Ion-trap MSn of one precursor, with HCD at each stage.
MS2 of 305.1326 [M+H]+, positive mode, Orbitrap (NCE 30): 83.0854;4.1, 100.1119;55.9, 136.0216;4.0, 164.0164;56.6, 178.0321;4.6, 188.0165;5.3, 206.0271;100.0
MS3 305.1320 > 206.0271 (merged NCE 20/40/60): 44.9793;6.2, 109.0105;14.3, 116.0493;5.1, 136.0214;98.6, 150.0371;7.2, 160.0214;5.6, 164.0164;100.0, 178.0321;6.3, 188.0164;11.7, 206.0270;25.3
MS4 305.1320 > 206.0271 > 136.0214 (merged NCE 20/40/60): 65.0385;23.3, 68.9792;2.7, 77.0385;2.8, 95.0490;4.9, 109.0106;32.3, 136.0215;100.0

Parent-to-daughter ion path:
C16H21N2O2S+ -(C6H13N)-> C10H8NO2S+ -(C3H2O2)-> C7H6NS+
State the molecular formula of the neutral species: C16H20N2O2S. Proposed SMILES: O=C(CC1Sc2ccccc2NC1=O)NC1CCCCC1.
